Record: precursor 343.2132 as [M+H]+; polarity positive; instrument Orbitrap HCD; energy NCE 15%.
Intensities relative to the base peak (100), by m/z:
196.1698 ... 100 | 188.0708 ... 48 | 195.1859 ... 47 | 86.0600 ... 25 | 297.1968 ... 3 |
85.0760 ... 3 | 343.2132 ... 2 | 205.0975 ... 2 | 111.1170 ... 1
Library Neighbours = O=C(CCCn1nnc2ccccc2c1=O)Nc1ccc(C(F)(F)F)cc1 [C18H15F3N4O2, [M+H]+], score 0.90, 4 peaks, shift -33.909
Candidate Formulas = C11H28ClFN8O (+0.2 ppm), C19H26N4O2 (+1.0 ppm), C18H30O6 (+4.9 ppm); 18 CHNOPSFCl formulas within 5 ppm
Formula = C19H26N4O2
Smiles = c12ccccc1c(=O)n(CCCC(=O)NC1CCCC(C)C1C)nn2
